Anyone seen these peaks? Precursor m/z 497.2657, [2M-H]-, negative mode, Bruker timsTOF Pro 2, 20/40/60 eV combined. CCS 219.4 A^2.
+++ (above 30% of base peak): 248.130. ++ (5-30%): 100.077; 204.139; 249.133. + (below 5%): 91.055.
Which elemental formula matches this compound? C14H19NO3. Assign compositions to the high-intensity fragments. 248.130 C14H18NO3-; 204.139 C13H18NO-; 100.077 C5H10NO-. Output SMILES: CCC(C)C(=O)NCCc1cccc(C(=O)O)c1.
